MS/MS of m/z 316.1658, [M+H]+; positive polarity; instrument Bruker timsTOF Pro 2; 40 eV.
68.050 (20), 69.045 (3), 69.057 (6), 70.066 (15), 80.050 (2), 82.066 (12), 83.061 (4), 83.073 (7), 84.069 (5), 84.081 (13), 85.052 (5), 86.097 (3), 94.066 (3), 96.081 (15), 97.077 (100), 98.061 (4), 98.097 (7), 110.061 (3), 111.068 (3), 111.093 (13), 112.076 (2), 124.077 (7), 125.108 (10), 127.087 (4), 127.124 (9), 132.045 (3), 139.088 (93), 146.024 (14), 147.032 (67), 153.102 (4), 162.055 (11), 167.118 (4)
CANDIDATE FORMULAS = C17H21N3O3 (+0.7 ppm), C14H22FN3O4 (-2.9 ppm), C10H26N3O6P (+8.3 ppm); 35 CHNOPSFCl formulas within 10 ppm
FORMULA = C17H21N3O3
FRAGMENTS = 147.032 C8H5NO2+, 146.024 C8H4NO2+, 139.088 C7H11N2O+, 111.093 C6H11N2+, 97.077 C5H9N2+, 96.081 C6H10N+, 70.066 C4H8N+, 68.050 C4H6N+
GROUPS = amide; methoxy; tertiary amine; nitrile; benzene ring; piperazine
SMILES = C1CN(C(=O)COc2ccc(C#N)cc2OC)CCN1C1CC1
